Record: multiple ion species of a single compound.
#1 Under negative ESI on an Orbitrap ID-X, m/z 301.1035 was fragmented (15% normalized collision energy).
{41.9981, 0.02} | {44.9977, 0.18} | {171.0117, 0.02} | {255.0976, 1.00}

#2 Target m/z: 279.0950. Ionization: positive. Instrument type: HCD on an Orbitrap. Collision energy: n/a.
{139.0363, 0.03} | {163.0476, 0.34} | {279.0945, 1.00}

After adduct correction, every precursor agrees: 256.1053 from 301.1035 as [M+HCOO]-, 256.1058 from 279.0950 as [M+Na]+.
- Suggest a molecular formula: C11H16N2O5
- For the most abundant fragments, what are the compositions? from the [M+Na]+ precursor, 163.0476 C6H8N2NaO2+
- Best-matching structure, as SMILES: CCc1cn(C2CC(O)C(CO)O2)c(=O)[nH]c1=O
- Structure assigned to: edoxudine
